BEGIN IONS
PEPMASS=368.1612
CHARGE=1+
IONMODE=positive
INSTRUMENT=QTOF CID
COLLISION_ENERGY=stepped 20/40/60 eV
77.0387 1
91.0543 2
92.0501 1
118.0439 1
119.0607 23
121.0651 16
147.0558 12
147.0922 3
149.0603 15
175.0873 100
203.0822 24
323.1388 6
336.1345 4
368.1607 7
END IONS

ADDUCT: [M+H]+
NEUTRAL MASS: 367.1532
FORMULA: C20H21N3O4
SMILES: CCn1c(=O)n(CC(=O)NCc2ccc(C(=O)OC)cc2)c2ccccc21
